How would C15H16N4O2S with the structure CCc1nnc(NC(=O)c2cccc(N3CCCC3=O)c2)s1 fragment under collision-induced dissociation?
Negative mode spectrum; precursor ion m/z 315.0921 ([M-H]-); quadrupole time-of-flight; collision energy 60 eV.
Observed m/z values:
84.047 | 0.09; 159.044 | 0.28; 160.076 | 0.05; 172.051 | 0.24; 185.072 | 0.04; 186.029 | 0.02; 228.078 | 1.00
CCS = 183.1
